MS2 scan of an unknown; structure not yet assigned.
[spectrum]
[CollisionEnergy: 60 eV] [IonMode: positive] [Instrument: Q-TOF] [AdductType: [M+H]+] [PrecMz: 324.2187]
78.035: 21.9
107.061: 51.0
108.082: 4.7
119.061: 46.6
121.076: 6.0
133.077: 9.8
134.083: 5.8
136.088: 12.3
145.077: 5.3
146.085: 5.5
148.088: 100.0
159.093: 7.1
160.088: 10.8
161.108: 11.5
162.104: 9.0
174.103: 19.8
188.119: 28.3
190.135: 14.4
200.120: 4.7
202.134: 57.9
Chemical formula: C19H25N5
Structure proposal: Cc1cc(N2CCC(CNc3ccccn3)C2)nc(C2CCC2)n1
